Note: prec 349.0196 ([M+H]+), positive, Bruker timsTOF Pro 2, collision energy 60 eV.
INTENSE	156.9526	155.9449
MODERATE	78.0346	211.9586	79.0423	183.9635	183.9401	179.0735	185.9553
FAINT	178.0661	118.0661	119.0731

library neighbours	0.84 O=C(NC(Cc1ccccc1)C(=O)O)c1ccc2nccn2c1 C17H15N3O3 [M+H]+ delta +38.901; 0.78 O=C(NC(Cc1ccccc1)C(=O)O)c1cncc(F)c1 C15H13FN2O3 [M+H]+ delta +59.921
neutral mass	348.0110
formula	C15H13BrN2O3
fragments	211.9586 C7H5BrN2O+, 156.9526 C5H4BrN+, 155.9449 C5H3BrN+, 79.0423 C5H5N+, 78.0346 C5H4N+
smiles	O=C(NC(Cc1ccccc1)C(=O)O)c1cncc(Br)c1
